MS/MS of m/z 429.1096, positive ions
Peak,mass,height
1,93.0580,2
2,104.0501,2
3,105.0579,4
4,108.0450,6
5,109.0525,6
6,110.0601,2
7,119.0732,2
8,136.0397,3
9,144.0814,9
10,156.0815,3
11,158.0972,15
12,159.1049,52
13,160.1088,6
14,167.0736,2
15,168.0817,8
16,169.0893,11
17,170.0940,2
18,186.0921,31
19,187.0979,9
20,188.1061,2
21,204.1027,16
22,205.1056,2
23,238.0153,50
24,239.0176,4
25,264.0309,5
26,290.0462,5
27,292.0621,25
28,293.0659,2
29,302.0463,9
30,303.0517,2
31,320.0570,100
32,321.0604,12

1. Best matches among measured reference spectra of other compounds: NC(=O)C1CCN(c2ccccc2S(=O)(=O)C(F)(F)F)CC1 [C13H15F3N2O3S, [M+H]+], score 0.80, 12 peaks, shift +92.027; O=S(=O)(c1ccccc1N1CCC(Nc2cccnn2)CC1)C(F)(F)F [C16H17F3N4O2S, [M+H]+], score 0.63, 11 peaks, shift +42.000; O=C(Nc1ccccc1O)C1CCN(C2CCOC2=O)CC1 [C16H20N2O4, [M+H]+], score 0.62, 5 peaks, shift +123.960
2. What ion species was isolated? [M+H]+
3. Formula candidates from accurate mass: C19H19F3N2O4S (+1.3 ppm), C23H22FO3PS (+2.8 ppm), C20H26FO3PS2 (-5.1 ppm), C15H15F3N8O2S (+7.6 ppm), C17H27F2O4PS2 (-7.8 ppm); 280 CHNOPSFCl formulas within 10 ppm
4. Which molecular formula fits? C19H19F3N2O4S
5. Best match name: N-(4-hydroxyphenyl)-1-(2-trifluoromethanesulfonylphenyl)piperidine-4-carboxamide
6. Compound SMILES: O=C(Nc1ccc(O)cc1)C1CCN(c2ccccc2S(=O)(=O)C(F)(F)F)CC1
7. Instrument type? Bruker timsTOF Pro 2
8. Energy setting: 40 eV
9. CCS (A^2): 190.7
